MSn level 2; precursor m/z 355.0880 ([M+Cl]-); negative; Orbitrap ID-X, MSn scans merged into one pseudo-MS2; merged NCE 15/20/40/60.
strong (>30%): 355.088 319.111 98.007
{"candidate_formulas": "C13H18F2N2O5 (+0.7 ppm), C18H21ClO3 (+2.1 ppm), C16H20N2O3S (-2.7 ppm), C16H17F5O (-4.2 ppm); 30 CHNOPSFCl formulas within 5 ppm", "formula": "C16H20N2O3S", "fragments": "319.111 C16H19N2O3S-, 98.007 C4H4NS-", "neutral_losses": "ClH (hydrogen chloride) to 319.111", "smiles": "Cc1ccc(C(CNC(=O)Nc2cccs2)OCCO)cc1"}
